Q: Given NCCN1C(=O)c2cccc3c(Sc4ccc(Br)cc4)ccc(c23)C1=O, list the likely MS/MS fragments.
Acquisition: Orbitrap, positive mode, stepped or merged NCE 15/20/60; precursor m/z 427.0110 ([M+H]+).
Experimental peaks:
     mass        RA
  58.0651       309
 186.9213       159
 222.0554        56
 234.0502       133
 237.0605       218
 238.0265        59
 238.0634       187
 259.0455       999
 355.9745       127
 365.9589       490
 409.9851       968
 427.0122       113
